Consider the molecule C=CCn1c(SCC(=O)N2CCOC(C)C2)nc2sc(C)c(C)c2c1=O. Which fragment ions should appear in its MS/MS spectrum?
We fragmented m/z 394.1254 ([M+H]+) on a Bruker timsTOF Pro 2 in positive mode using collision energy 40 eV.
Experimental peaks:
tall (> 30 %):
293.043,194.028,166.033
short (≤ 5 %):
265.048,253.009,253.004,251.998,250.999,250.994,168.027
CCS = 194.3
